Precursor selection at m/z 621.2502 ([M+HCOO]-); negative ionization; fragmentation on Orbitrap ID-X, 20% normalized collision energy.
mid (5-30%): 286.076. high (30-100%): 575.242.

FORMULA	C30H36N6O4S
FRAGMENTS	575.242 C30H35N6O4S-
NAME	IL-15-IN-1
SMILES	CCOC(=O)c1cccc(NC(=O)CCCCCCCSc2nnc(Cc3nn(C)c(=O)c4ccccc34)n2C)c1
